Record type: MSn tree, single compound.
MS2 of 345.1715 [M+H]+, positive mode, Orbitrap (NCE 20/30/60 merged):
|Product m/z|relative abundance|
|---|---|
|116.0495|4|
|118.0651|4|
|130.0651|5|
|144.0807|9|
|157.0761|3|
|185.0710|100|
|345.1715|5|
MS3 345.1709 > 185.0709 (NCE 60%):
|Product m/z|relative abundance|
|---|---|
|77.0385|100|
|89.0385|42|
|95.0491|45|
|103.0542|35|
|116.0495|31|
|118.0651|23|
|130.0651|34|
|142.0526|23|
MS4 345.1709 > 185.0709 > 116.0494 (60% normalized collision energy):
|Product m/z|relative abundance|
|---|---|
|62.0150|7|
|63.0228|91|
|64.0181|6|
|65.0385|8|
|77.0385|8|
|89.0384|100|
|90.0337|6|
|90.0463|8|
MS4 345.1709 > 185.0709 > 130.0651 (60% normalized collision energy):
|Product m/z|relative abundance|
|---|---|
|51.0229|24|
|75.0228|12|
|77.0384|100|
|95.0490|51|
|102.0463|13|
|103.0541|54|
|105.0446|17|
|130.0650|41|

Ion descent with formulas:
C21H21N4O+ -(C10H12N2)-> C11H9N2O+ -(C3H3NO)-> C8H6N+
C21H21N4O+ -(C10H12N2)-> C11H9N2O+ -(C2HNO)-> C9H8N+
FORMULA: C21H20N4O
SMILES: Cc1cnn(-c2ccccc2)c1C(=O)NCCc1c[nH]c2ccccc12
